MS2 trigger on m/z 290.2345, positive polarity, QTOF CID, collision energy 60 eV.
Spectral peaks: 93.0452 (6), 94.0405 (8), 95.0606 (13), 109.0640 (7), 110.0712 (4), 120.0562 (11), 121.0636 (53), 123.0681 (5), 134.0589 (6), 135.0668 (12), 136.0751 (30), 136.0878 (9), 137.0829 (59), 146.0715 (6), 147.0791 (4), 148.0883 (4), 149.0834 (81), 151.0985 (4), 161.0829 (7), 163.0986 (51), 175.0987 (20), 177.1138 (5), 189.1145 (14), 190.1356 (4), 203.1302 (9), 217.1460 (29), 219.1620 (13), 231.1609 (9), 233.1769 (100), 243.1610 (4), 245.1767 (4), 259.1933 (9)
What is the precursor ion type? [M+H]+. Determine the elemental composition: C16H27N5. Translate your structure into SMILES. CN1CCN(c2nccc(N3CCCC(C)(C)C3)n2)CC1.
